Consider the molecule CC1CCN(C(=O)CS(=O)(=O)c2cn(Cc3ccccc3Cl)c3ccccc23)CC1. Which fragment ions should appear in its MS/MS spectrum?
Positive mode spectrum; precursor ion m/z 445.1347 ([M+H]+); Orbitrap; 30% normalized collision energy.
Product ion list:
98.096 7 C6H12N+
100.112 55 C6H14N+
126.091 9 C7H12NO+
204.069 82 C8H14NO3S+
240.057 11 C15H11ClN+
241.065 100
254.073 41
445.134 14 C23H26ClN2O3S+
